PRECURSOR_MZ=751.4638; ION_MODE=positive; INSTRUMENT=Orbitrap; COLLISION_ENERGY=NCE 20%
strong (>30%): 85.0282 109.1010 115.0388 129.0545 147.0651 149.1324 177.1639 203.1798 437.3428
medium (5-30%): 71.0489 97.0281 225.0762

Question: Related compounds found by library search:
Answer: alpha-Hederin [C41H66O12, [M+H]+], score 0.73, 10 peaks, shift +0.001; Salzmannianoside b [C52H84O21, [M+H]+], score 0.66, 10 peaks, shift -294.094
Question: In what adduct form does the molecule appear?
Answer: [M+H]+
Question: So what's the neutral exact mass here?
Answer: 750.4554
Question: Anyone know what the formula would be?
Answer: C41H66O12
Question: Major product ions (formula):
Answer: 203.1798 C15H23+, 177.1639 C13H21+, 129.0545 C6H9O3+, 115.0388 C5H7O3+, 85.0282 C4H5O2+
Question: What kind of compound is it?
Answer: Triterpenoids
Question: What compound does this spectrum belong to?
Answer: Pulchinenoside A
Question: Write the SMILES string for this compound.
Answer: C=C(C)C1CCC2(C(=O)O)CCC3(C)C(CCC4C5(C)CCC(OC6OCC(O)C(O)C6OC6OC(C)C(O)C(O)C6O)C(C)(CO)C5CCC43C)C12
